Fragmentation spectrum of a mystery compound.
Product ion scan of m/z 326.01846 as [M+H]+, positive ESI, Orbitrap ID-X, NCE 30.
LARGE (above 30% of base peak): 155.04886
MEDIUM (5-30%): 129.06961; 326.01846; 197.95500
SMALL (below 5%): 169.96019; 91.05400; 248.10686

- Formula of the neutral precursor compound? C17H12BrNO
- Assigned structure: O=C(Nc1ccccc1Br)c1cccc2ccccc12
